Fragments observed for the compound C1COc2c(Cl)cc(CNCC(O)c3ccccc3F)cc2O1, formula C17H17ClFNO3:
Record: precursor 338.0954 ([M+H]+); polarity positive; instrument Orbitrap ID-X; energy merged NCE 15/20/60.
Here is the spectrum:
91.0542 (14) [C7H7+] 119.0492 (2) [C8H7O+] 127.0310 (3) [C7H8Cl+] 138.9946 (2) [C7H4ClO+] 155.0259 (15) [C8H8ClO+] 157.0052 (18) [C7H6ClO2+] 165.0105 (7) [C9H6ClO+] 183.0207 (100) [C9H8ClO2+] 338.0951 (7) [C17H18ClFNO3+]
